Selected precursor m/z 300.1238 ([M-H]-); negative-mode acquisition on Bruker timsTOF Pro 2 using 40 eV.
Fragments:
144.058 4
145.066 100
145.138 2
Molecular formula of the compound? C17H19NO4
Interpreted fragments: 145.066 C10H9O-; 144.058 C10H8O-
SMILES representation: Cc1cc2cc(C(=O)N3CCCC(C(=O)O)C3)oc2cc1C
